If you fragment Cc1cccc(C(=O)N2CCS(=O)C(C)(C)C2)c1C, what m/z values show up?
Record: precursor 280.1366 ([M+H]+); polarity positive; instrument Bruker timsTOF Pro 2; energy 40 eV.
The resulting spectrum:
M (5-30%): 79.0547 [C6H7+], 103.0550 [C8H7+], 77.0388 [C6H5+]. S (>30%): 133.0653 [C9H9O+], 105.0701 [C8H9+].
Ion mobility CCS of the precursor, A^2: 164.2
